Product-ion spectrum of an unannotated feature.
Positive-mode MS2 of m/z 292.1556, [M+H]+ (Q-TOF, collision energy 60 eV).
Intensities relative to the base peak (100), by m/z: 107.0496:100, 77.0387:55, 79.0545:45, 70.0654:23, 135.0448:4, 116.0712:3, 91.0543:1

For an [M+H]+ ion, the uncharged species has mass 292.1556 - 1.0073 = 291.1483 Da.
My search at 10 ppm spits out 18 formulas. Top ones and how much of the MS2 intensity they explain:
C9H21N7O2S +2.0 ppm, 98%
C14H18FN5O -4.2 ppm, 100%
C16H21NO4 +4.3 ppm, 100%
C10H22N5O3P +7.9 ppm, 98%
C11H19F2N5O2 -8.1 ppm, 98%
Coverage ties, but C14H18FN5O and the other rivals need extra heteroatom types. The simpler C16H21NO4 is right (+4.3 ppm; RDBE 7).
What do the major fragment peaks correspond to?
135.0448 C8H7O2+, loss of C8H15NO2
116.0712 C5H10NO2+, loss of C11H12O2
107.0496 C7H7O+, loss of C9H15NO3
79.0545 C6H7+, loss of C10H15NO4
77.0387 C6H5+, loss of C10H17NO4; phenyl
70.0654 C4H8N+, loss of C12H14O4; pyrrolinium (proline/pyrrolidine immonium)
Structural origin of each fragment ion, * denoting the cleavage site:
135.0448 *Oc1ccccc1CC(*)=O
116.0712 *N1CCCC1C(=O)O
107.0496 *Cc1ccccc1O*
79.0545 *c1ccccc1*
So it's CC(C)Oc1ccccc1CC(=O)N1CCCC1C(=O)O, which fits C16H21NO4.
